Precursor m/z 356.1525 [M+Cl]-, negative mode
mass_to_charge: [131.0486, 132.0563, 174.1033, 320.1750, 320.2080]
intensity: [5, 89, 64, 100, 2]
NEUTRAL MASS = 321.1841
FORMULA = C20H23N3O
FRAGMENTS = 320.1750 C20H22N3O-, 174.1033 C10H12N3-, 132.0563 C7H6N3-, 131.0486 C7H5N3-
RDBE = 11
SMILES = C=CCc1cccc(CNc2nc3ccccc3n2CCC)c1O
INSTRUMENT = Orbitrap ID-X
COLLISION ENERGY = stepped or merged NCE 15/20/60
